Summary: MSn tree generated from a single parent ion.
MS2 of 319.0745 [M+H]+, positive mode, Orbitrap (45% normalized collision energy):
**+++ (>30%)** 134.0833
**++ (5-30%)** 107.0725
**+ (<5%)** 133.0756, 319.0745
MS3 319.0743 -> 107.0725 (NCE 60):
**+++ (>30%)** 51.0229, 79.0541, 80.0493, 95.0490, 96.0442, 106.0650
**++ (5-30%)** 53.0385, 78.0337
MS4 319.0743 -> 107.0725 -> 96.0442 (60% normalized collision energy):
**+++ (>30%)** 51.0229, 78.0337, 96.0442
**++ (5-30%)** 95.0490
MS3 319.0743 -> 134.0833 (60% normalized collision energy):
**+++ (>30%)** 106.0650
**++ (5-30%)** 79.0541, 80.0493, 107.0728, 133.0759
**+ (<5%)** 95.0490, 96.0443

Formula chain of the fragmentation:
C15H15N2O4S+ -(C8H6NO4S)-> C7H9N+
C15H15N2O4S+ -(C7H5O4S)-> C8H10N2+
Identify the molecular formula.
C15H14N2O4S
Translate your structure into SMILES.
O=S(=O)(Nc1cnc2c(c1)CCC2)c1cccc2c1OCO2
